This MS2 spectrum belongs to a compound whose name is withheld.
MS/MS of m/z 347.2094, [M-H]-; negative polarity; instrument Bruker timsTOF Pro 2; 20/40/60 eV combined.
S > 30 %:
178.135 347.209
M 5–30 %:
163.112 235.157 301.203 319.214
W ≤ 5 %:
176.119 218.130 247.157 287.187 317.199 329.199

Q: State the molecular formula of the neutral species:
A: C18H28N4O3
Q: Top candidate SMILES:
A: Cn1nc(C2CCCCC2)cc1NC(=O)CN1CCCCC(O)C1=O
